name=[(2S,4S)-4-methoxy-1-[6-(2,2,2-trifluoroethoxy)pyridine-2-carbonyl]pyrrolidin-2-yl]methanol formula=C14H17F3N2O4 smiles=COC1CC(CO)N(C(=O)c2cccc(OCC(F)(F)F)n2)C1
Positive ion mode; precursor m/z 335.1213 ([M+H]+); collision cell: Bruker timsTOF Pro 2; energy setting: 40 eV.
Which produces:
Major | 176.0324
Moderate | 317.1115, 204.0269, 194.0433, 114.0922, 93.0220, 82.0664
Minor | 259.0699
CCS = 169.2
